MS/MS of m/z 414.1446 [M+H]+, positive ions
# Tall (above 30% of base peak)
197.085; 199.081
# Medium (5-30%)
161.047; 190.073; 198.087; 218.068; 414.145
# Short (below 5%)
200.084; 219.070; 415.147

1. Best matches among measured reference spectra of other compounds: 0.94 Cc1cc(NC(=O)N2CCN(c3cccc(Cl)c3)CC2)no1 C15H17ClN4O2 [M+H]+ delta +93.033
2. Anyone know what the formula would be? C19H20ClN7O2
3. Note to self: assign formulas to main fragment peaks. 218.068 C9H8N5O2+; 197.085 C10H14ClN2+; 190.073 C8H8N5O+; 161.047 C7H5N4O+
4. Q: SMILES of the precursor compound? Cn1nnc2cc(C(=O)NCC(=O)N3CCN(c4ccc(Cl)cc4)CC3)cnc21
5. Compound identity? N-{2-[4-(4-chlorophenyl)piperazin-1-yl]-2-oxoethyl}-3-methyl-3H-[1,2,3]triazolo[4,5-b]pyridine-6-carboxamide
6. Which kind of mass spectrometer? Bruker timsTOF Pro 2
7. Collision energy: 20 eV
8. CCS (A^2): 198.9
